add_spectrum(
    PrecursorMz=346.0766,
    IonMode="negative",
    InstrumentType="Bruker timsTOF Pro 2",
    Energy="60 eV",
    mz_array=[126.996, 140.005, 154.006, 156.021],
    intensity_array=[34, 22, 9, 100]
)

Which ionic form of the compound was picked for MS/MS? [M-H]-. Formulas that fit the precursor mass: C14H16ClF2N3O3 (-2.7 ppm), C13H17NO10 (-3.9 ppm), C12H13ClF3N7 (-9.9 ppm); 81 CHNOPSFCl formulas within 10 ppm. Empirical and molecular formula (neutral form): C14H16ClF2N3O3. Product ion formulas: 126.996 C6H4ClO-. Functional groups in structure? lactam, urea, benzene ring, aryl chloride. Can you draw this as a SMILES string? CN1CC(NC(=O)NCc2cc(Cl)ccc2OC(F)F)CC1=O.
